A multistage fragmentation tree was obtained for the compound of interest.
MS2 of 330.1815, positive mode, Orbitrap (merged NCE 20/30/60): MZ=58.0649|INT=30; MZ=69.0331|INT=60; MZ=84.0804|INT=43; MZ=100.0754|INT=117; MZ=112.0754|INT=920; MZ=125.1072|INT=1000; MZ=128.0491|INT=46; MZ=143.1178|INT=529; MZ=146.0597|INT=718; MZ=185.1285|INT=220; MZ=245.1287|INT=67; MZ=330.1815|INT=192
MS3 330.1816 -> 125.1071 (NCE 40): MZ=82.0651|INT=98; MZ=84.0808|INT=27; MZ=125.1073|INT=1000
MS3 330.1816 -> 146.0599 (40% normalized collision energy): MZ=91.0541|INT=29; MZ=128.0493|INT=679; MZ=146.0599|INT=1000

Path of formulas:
C18H24N3O3+ -(C11H11NO3)-> C7H13N2+
C18H24N3O3+ -(C9H16N2O2)-> C9H8NO+
{"adduct": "[M+H]+", "formula": "C18H23N3O3", "smiles": "CN(CCN1CCCC1=O)C(=O)CC1CC(=O)Nc2ccccc21", "name": "N-methyl-2-(2-oxo-1,2,3,4-tetrahydroquinolin-4-yl)-N-[2-(2-oxopyrrolidin-1-yl)ethyl]acetamide"}
